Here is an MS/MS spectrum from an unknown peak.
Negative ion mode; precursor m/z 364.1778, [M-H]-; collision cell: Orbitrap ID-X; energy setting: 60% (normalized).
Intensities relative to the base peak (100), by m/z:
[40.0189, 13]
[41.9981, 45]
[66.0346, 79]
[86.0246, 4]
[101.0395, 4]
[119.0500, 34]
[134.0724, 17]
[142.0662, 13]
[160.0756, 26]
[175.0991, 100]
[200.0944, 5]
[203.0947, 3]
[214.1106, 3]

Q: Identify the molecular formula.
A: C20H23N5O2
Q: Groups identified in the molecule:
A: amide; benzene ring; morpholine; pyrazole
Q: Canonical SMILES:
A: Cc1nn(C)c(C)c1-c1cc(C(=O)N2CCOC(c3ccccc3)C2)[nH]n1
